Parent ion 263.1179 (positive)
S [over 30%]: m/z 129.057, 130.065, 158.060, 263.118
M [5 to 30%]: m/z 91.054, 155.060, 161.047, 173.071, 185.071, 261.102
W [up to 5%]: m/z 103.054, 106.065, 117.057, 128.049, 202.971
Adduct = [M+H]+
Neutral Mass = 262.1106
Formula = C17H14N2O
Fragments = 185.071 C11H9N2O+, 173.071 C10H9N2O+, 158.060 C10H8NO+, 155.060 C10H7N2+, 130.065 C9H8N+, 129.057 C9H7N+, 91.054 C7H7+
Neutral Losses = C6H6 (benzene) to 185.071
Diagnostic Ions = 91.054 = benzyl/tropylium
Name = N-benzylquinoline-6-carboxamide
Smiles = O=C(NCc1ccccc1)c1ccc2ncccc2c1
Instrument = Orbitrap ID-X
Collision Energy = stepped or merged NCE 20/45/60
